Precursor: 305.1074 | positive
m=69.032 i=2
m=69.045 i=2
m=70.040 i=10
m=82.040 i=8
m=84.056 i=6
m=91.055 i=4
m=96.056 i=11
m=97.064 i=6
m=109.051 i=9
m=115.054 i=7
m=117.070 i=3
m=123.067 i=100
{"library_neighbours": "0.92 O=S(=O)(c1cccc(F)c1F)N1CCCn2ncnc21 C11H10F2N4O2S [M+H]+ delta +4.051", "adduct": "[M+H]+", "formula": "C14H16N4O2S", "fragments": "123.067 C5H7N4+; 96.056 C4H6N3+; 70.040 C2H4N3+", "diagnostic_ions": "91.055 = benzyl/tropylium", "smiles": "O=S(=O)(c1ccc2c(c1)CCC2)N1CCCn2ncnc21", "instrument": "Bruker timsTOF Pro 2", "collision_energy": "60 eV", "ccs": "167.1"}
